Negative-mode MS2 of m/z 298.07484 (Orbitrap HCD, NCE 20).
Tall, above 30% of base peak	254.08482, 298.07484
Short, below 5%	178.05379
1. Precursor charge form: [M-H]-
2. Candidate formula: C13H17NO5S
3. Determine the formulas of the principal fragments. 254.08482 C12H16NO3S-
4. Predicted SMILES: O=C(O)c1ccc(S(=O)(=O)NCC2CCOCC2)cc1
